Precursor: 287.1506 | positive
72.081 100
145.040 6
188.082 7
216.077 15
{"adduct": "[M+H]+", "formula": "C15H18N4O2", "precursor_ion": "C15H19N4O2+", "fragments": "216.077 C11H10N3O2+; 188.082 C10H10N3O+; 145.040 C8H5N2O+; 72.081 C4H10N+", "smiles": "C1CCCN1C(=O)C(C)NC(=O)c1ccc2cn[nH]c2c1", "instrument": "Orbitrap ID-X", "collision_energy": "NCE 15"}
